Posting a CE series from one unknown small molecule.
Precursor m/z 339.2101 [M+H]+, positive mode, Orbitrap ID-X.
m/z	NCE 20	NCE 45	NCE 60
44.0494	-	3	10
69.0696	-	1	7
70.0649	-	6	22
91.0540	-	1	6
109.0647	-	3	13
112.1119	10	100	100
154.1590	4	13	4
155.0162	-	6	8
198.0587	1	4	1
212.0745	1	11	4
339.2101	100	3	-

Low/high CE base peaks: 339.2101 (C18H31N2O2S+) / 112.1119 (C7H14N+).
- what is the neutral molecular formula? C18H30N2O2S
- Class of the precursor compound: Benzenesulfonamides
- Molecular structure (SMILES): C1CN(CCC(C)N(C)S(=O)(=O)c2cccc(C)c2)CCC1C
